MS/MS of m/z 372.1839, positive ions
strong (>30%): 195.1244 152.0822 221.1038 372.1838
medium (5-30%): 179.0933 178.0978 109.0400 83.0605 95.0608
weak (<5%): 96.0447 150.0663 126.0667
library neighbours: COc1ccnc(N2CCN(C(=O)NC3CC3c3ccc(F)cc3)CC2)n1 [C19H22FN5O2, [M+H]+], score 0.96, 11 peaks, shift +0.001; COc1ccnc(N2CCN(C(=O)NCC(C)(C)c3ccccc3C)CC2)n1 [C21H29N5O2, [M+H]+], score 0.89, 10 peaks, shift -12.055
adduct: [M+H]+
neutral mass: 371.1758
formula: C19H22FN5O2
fragments: 221.1038 C10H13N4O2+; 195.1244 C9H15N4O+; 179.0933 C8H11N4O+; 178.0978 C9H12N3O+; 152.0822 C7H10N3O+; 109.0400 C5H5N2O+; 95.0608 C5H7N2+; 83.0605 C4H7N2+
smiles: COc1ccnc(N2CCN(C(=O)NC3CC3c3cccc(F)c3)CC2)n1
name: N-[(1R,2S)-2-(3-fluorophenyl)cyclopropyl]-4-(4-methoxypyrimidin-2-yl)piperazine-1-carboxamide
instrument: Bruker timsTOF Pro 2
collision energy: stepped 20/40/60 eV
ccs: 180.4
